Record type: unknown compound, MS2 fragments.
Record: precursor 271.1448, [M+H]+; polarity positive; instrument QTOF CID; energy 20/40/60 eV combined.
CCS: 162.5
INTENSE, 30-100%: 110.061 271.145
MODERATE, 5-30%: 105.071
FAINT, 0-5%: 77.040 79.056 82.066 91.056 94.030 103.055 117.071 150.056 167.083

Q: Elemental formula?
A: C16H18N2O2
Q: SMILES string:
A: Cc1ccc(OCC(=O)NC(C)c2ccccc2)cn1
Q: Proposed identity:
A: 2-[(6-methylpyridin-3-yl)oxy]-N-(1-phenylethyl)acetamide
